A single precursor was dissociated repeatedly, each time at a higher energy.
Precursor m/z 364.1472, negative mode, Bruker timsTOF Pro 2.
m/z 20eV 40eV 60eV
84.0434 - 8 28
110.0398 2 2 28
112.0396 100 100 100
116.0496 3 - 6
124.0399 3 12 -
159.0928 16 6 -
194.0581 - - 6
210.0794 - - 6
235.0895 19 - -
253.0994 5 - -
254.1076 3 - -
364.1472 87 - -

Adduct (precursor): [M-H]-. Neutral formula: C21H20FN3O2. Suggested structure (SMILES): CN(Cc1cc2ccccc2[nH]1)C(=O)C1CC(=O)N(c2ccc(F)cc2)C1. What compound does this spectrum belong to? 1-(4-fluorophenyl)-N-[(1H-indol-2-yl)methyl]-N-methyl-5-oxopyrrolidine-3-carboxamide.
